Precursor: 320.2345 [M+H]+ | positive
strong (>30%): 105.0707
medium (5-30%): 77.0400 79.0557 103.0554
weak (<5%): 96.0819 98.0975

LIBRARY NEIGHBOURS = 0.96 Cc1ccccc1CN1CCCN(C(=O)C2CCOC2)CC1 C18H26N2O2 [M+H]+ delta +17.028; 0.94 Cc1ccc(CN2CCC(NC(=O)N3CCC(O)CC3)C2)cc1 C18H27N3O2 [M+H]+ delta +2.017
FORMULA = C18H29N3O2
FRAGMENTS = 105.0707 C8H9+; 103.0554 C8H7+; 79.0557 C6H7+; 77.0400 C6H5+
DIAGNOSTIC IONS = 77.0400 = phenyl
GROUPS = alcohol, tertiary amine, urea, benzene ring, piperidine
SMILES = Cc1ccc(CN2CCC(CNC(=O)NCC(C)O)CC2)cc1
INSTRUMENT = Bruker timsTOF Pro 2
COLLISION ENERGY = 60 eV
CCS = 180.6
